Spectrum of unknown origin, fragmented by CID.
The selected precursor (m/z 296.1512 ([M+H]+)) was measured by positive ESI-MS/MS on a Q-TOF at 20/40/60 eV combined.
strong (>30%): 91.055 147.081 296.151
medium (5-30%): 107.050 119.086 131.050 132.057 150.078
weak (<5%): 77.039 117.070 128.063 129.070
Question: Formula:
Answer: C16H17N5O
Question: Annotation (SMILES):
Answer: Cc1cc(NCC2CCOc3ccccc32)n2ncnc2n1
